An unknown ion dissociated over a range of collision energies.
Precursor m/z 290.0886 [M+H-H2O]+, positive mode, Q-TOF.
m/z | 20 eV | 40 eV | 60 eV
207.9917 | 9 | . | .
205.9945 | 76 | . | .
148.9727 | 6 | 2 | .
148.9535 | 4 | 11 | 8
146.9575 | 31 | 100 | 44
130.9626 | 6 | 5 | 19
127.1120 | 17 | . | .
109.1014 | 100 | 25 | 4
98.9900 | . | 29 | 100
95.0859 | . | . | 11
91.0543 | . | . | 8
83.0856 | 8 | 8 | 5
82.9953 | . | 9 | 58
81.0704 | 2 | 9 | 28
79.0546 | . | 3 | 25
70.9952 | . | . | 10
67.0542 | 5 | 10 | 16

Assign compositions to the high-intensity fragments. 205.9945 C6H8NO3S2+; 146.9575 C4H3O2S2+; 130.9626 C4H3OS2+; 127.1120 C8H15O+; 109.1014 C8H13+; 95.0859 C7H11+; 82.9953 C4H3S+; 81.0704 C6H9+
Molecular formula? C12H21NO4S2
Known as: N-(1,4-dihydroxy-5,5-dimethylhexan-2-yl)thiophene-2-sulfonamide
2D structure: CC(C)(C)C(O)CC(CO)NS(=O)(=O)c1cccs1
